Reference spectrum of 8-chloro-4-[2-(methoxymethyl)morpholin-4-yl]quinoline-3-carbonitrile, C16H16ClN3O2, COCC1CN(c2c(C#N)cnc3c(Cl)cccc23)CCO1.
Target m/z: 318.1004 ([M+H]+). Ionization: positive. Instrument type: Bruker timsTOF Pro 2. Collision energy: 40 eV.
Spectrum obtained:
189.0218 16 C10H6ClN2+
194.0715 35 C12H8N3+
202.0295 31
203.0373 100 C11H8ClN2+
216.0331 18 C11H7ClN3+
230.0483 98 C12H9ClN3+
318.1008 19 C16H17ClN3O2+
Ion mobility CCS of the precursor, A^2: 171.0
